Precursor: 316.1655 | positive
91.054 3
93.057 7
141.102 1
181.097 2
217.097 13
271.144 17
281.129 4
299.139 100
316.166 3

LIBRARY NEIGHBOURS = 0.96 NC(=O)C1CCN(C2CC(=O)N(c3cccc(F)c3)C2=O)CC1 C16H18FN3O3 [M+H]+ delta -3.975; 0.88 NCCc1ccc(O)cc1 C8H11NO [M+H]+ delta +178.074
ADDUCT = [M+H]+
NEUTRAL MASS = 315.1583
CANDIDATE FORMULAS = C17H21N3O3 (-0.2 ppm), C9H25N5O5S (+1.9 ppm), C12H22ClN7O (+2.5 ppm), C11H27Cl2N5O (-3.3 ppm); 16 CHNOPSFCl formulas within 5 ppm
FORMULA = C17H21N3O3
FRAGMENTS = 299.139 C17H19N2O3+; 281.129 C17H17N2O2+; 271.144 C16H19N2O2+; 217.097 C12H13N2O2+; 93.057 C6H7N+
CLASS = Organic acids and derivatives > Carboxylic acids and derivatives > Amino acids, peptides, and analogues
SMILES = NC(=O)C1CCN(C2CC(=O)N(Cc3ccccc3)C2=O)CC1
INSTRUMENT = Orbitrap ID-X
COLLISION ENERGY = NCE 30%
